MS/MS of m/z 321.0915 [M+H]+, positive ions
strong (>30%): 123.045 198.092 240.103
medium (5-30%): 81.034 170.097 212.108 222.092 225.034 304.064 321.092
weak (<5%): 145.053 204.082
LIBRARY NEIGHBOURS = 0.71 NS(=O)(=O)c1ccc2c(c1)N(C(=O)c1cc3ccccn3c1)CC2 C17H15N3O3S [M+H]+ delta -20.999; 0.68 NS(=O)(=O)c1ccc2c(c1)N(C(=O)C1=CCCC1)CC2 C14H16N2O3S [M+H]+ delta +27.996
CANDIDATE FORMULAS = C15H16N2O4S (+3.6 ppm), C14H19Cl2FN2O (-5.1 ppm), C8H8F4N10 (-8.5 ppm); 82 CHNOPSFCl formulas within 10 ppm
FORMULA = C15H16N2O4S
FRAGMENTS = 240.103 C15H14NO2+; 225.034 C9H9N2O3S+; 222.092 C15H12NO+; 212.108 C14H14NO+; 198.092 C13H12NO+; 170.097 C12H12N+; 123.045 C7H7O2+; 81.034 C5H5O+
GROUPS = amide; sulfonamide; benzene ring; furan
NAME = 1-(2,5-dimethylfuran-3-carbonyl)-2,3-dihydro-1H-indole-6-sulfonamide
SMILES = Cc1cc(C(=O)N2CCc3ccc(S(N)(=O)=O)cc32)c(C)o1
INSTRUMENT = Bruker timsTOF Pro 2
COLLISION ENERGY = stepped 20/40/60 eV
